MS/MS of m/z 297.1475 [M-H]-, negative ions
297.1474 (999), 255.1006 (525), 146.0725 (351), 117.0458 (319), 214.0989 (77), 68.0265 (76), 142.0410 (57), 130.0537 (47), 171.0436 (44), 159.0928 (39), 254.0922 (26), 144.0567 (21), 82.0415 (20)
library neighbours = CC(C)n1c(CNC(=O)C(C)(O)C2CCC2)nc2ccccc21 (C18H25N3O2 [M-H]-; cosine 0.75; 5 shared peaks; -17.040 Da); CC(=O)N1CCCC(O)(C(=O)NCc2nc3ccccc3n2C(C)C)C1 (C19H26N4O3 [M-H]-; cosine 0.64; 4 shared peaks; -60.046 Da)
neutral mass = 298.1542
formula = C15H18N6O
neutral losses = C3H6 (propene) to 255.1006
smiles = CC(C)n1c(CNC(=O)Cn2cncn2)nc2ccccc21
instrument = Bruker timsTOF Pro 2
collision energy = 20/40/60 eV combined
ccs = 171.0
